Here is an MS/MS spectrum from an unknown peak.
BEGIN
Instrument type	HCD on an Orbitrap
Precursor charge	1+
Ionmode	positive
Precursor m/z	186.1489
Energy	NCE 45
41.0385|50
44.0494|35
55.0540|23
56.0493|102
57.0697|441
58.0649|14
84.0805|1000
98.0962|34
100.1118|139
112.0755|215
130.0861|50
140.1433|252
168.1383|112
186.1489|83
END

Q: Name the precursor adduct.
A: [M+H]+
Q: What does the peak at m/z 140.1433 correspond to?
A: C9H18N+
Q: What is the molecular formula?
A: C10H19NO2
Q: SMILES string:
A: CC(C)CN1CCCC(C(=O)O)C1
